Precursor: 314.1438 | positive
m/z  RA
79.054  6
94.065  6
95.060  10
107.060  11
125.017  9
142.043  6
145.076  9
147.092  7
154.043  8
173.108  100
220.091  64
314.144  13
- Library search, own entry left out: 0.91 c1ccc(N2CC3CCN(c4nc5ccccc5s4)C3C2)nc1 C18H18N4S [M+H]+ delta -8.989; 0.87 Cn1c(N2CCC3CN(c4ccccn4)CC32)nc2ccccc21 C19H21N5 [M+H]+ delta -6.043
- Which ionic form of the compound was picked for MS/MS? [M+H]+
- MONOISOTOPIC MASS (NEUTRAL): 313.1361
- What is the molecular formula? C16H19N5S
- Formula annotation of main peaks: 220.091 C11H14N3S+; 173.108 C11H13N2+; 154.043 C6H8N3S+; 147.092 C9H11N2+; 145.076 C9H9N2+; 125.017 C5H5N2S+; 107.060 C6H7N2+; 95.060 C5H7N2+
- Lost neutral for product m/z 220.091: C5H6N2
- Proposed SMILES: c1ccc(N2CC3CCN(c4nnc(C5CC5)s4)C3C2)nc1
- Instrument: Orbitrap ID-X
- Which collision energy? 45% (normalized)
